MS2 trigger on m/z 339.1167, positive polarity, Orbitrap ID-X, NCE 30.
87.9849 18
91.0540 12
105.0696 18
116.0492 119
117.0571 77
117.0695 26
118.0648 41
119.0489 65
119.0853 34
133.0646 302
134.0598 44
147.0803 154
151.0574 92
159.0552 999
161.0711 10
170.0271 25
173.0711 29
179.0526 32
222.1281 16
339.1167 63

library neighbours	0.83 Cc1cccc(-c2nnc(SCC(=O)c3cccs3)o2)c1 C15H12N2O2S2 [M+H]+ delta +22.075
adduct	[M+H]+
formula	C19H18N2O2S
fragments	159.0552 C9H7N2O+, 147.0803 C10H11O+, 133.0646 C9H9O+
name	1-(2,5-dimethylphenyl)-2-{[5-(2-methylphenyl)-1,3,4-oxadiazol-2-yl]sulfanyl}ethanone
smiles	Cc1ccc(C)c(C(=O)CSc2nnc(-c3ccccc3C)o2)c1
